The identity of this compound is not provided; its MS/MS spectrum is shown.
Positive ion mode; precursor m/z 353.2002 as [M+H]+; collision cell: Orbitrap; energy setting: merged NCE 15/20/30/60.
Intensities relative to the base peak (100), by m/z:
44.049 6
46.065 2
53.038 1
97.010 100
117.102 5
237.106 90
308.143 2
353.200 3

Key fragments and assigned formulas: 237.106 C12H17N2OS+; 117.102 C5H13N2O+; 97.010 C5H5S+; 44.049 C2H6N+
Annotate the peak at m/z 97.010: C5H5S+
Which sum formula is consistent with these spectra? C17H28N4O2S
Propose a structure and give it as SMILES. CC(NC(=O)NCC1CCN(Cc2cccs2)CC1)C(=O)N(C)C
